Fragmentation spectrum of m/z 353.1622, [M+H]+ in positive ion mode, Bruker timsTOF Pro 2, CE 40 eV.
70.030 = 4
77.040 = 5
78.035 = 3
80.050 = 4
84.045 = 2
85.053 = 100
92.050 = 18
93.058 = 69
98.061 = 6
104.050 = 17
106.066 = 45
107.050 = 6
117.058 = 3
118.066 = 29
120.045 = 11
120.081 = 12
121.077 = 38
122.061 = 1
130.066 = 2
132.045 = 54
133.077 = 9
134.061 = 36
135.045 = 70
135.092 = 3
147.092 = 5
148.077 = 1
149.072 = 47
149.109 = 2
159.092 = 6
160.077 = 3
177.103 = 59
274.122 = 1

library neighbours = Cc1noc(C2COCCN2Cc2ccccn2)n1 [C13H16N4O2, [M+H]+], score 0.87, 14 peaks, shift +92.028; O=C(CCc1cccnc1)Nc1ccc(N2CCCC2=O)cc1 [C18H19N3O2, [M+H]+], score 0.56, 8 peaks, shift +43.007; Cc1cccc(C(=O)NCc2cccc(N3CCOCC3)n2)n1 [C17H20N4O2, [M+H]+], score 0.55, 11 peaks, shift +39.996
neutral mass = 352.1535
formula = C19H20N4O3
precursor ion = C19H21N4O3+
rdbe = 12
smiles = n1oc(-c2ccc(OC)cc2)nc1C1CN(Cc2ccccn2)CCO1
